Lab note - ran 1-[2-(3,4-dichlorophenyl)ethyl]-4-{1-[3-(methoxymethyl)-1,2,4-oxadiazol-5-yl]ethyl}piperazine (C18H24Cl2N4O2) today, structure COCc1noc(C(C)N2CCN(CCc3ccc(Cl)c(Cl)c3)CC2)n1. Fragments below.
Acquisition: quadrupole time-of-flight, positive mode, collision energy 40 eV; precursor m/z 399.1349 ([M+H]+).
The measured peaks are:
- 84.0815 | 406 <C5H10N+>
- 97.0767 | 90 <C5H9N2+>
- 112.1002 | 143 <C6H12N2+>
- 172.9924 | 382 <C8H7Cl2+>
- 228.0346 | 792 <C11H12Cl2N+>
- 256.0537 | 69
- 285.0928 | 999 <C14H19Cl2N2+>
CCS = 189.7
